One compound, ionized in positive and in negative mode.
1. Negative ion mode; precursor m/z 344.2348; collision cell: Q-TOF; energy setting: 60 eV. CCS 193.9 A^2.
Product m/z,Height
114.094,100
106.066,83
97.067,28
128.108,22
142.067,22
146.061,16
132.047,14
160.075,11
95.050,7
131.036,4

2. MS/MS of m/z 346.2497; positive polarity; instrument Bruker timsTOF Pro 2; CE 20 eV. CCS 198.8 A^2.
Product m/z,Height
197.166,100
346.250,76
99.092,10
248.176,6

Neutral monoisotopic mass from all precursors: 345.2421 from 344.2348 as [M-H]-; 345.2424 from 346.2497 as [M+H]+.
Formula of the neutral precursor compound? C20H31N3O2. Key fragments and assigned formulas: from the [M-H]- precursor, 142.067 C10H8N-; 128.108 C7H14NO-; 114.094 C6H12NO-; 106.066 C7H8N-; 97.067 C6H9O-. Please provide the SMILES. Cc1ccccc1NC(=O)CCN1CCN(C(=O)CCC(C)C)CC1.
